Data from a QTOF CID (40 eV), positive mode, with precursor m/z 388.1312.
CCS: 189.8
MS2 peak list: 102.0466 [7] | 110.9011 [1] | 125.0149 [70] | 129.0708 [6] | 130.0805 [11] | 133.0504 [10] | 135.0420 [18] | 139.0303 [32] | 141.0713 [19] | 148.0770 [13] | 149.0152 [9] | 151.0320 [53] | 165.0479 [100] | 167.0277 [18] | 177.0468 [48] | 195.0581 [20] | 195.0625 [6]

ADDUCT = [M+H]+
FORMULA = C21H22ClNO4
SMILES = CN(Cc1ccc(C(=O)O)cc1)C(=O)C1(c2cccc(Cl)c2)CCOCC1
